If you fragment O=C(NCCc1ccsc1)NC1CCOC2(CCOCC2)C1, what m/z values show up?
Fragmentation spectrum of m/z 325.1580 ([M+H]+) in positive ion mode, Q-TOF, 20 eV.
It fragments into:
171.059[1.00] "C7H11N2OS+"
125.097[0.26] "C8H13O+"
325.159[0.20] "C16H25N2O3S+"
155.107[0.17] "C9H15O2+"
172.134[0.16] "C9H18NO2+"
74.061[0.15] "C3H8NO+"
128.054[0.12] "C6H10NS+"
227.086[0.10] "C10H15N2O2S+"
111.027[0.09] "C6H7S+"
107.086[0.08] "C8H11+"
81.071[0.08] "C6H9+"
154.032[0.02] "C7H8NOS+"
